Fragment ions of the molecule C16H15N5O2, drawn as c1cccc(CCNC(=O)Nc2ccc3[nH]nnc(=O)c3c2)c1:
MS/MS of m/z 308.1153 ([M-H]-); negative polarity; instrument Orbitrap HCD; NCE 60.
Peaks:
INTENSE, >30% at m/z 105.045 132.032.
MODERATE, 5-30% at m/z 41.998 52.019 104.037 106.029 133.040 161.046.
FAINT, <5% at m/z 78.034.
